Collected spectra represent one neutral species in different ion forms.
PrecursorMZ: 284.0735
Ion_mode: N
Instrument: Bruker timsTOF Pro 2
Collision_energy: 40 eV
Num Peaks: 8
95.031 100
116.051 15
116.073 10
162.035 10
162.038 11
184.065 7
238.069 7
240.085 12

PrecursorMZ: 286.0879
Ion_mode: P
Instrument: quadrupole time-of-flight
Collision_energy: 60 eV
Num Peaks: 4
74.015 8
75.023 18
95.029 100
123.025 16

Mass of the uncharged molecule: 285.0808 from 284.0735 as [M-H]-; 285.0806 from 286.0879 as [M+H]+.
{"formula": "C16H12FNO3", "fragments": "from the [M-H]- precursor, 240.085 C15H11FNO-; 238.069 C15H9FNO-; 162.038 C9H5FNO-; 116.051 C8H6N-; 95.031 C6H4F-", "smiles": "C(=O)(c1cccc(F)c1)N1CCc2cc(C(=O)O)ccc21", "name": "1-(3-fluorobenzoyl)-2,3-dihydro-1H-indole-5-carboxylic acid"}
